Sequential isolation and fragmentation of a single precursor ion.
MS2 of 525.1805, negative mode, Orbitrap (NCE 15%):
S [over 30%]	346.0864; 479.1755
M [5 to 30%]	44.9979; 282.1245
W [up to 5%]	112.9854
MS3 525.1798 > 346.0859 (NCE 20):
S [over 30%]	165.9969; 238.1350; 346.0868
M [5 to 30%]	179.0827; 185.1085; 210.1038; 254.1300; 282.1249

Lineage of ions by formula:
C26H29N4O6S- -(C10H13NO2)-> C16H16N3O4S-
{"adduct": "[M+HCOO]-", "formula": "C25H28N4O4S", "smiles": "c12ccccc1N(C(=O)C(C)NC(=O)C1CCN(S(=O)(=O)c3ccc(C#N)cc3)CC1)CCC2", "name": "1-(4-CYANOBENZENESULFONYL)-N-[1-OXO-1-(1,2,3,4-TETRAHYDROQUINOLIN-1-YL)PROPAN-2-YL]PIPERIDINE-4-CARBOXAMIDE"}
